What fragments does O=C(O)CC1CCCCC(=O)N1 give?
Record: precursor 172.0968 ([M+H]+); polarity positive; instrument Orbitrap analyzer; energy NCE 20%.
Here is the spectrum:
172.0968,0.69 "C8H14NO3+"
154.0861,0.48 "C8H12NO2+"
137.0596,0.09 "C8H9O2+"
136.0757,0.03 "C8H10NO+"
126.0913,0.04 "C7H12NO+"
112.0756,1.00 "C6H10NO+"
109.0647,0.06 "C7H9O+"
84.0807,0.05 "C5H10N+"
69.0698,0.07 "C5H9+"
